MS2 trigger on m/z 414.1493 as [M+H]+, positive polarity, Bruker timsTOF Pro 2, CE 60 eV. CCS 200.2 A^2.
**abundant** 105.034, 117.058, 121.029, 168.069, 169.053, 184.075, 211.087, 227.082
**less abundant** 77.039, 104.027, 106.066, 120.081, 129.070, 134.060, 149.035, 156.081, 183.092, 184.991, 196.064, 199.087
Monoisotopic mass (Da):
413.1409
Give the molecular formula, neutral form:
C21H23N3O4S
Fragment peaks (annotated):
211.087 C13H11N2O+; 183.092 C12H11N2+; 134.060 C8H8NO+; 120.081 C8H10N+; 117.058 C8H7N+; 106.066 C7H8N+; 105.034 C7H5O+; 77.039 C6H5+
Characteristic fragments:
105.034 = benzoyl; 77.039 = phenyl
Annotation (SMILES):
CN(C(=O)c1cccc(S(=O)(=O)N2CC3CC4CC3C2C4O)c1)c1ccccn1
Structure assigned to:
3-({2-hydroxy-4-azatricyclo[4.2.1.0,3,7]nonan-4-yl}sulfonyl)-N-methyl-N-(pyridin-2-yl)benzamide
